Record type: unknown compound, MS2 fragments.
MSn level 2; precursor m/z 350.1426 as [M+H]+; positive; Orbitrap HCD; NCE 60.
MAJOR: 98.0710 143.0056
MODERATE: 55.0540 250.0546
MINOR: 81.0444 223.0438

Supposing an [M+H]+ ion, M works out to 350.1426 - 1.0073 = 349.1353 Da.
Accurate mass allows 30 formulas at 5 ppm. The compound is C18H21ClFN3O (-1.1 ppm, 9 rings plus double bonds).
Diagnostic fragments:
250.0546 C12H10ClFN3+, loss of C6H12O
143.0056 C7H5ClF+, loss of C11H17N3O
98.0710 C4H8N3+, loss of C14H14ClFO
55.0540 C4H7+, loss of C14H15ClFN3O
Fragment-to-structure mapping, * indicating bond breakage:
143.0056 *Cc1ccc(F)c(Cl)c1
98.0710 *Nc1cc(C)nn1*
The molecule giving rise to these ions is Cc1cc(NC(=O)Cc2ccc(F)c(Cl)c2)n(C2CCCCC2)n1 (C18H21ClFN3O).
